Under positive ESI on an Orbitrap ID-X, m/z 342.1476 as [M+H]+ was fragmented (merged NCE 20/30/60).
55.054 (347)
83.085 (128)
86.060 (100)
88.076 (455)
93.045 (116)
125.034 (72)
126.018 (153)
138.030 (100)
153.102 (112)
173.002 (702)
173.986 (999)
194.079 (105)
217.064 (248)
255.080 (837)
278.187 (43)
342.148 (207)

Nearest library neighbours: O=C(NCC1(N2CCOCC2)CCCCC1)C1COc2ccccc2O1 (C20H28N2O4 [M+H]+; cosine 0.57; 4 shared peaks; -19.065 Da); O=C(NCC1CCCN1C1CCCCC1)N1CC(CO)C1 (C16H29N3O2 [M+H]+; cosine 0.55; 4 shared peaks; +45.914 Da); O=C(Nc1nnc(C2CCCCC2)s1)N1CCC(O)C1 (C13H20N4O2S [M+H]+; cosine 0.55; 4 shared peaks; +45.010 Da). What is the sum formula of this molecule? C15H23N3O4S. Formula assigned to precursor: C15H24N3O4S+. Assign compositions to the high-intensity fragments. 255.080 C11H15N2O3S+; 173.002 C5H5N2O3S+; 88.076 C4H10NO+. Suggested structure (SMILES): O=C(NC1CCCCC1)c1cc(S(=O)(=O)N2CCOCC2)c[nH]1.
